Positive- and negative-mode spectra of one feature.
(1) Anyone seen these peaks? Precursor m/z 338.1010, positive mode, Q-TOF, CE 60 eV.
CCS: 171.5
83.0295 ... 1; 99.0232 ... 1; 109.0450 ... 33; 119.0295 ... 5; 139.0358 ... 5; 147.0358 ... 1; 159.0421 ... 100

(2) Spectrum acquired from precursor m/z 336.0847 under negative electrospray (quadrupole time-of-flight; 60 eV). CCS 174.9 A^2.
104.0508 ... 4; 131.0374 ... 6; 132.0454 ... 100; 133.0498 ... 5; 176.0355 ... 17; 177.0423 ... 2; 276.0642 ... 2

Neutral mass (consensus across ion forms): 337.0937 from 338.1010 as [M+H]+; 337.0920 from 336.0847 as [M-H]-
Assigned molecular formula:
C17H14F3NO3
Fragment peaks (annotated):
from the [M-H]- precursor, 176.0355 C9H6NO3-; 132.0454 C8H6NO-; 131.0374 C8H5NO-; 104.0508 C7H6N-
Proposed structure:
O=C(OCc1cccc(C(F)(F)F)c1)c1cc2c([nH]c1=O)CCC2
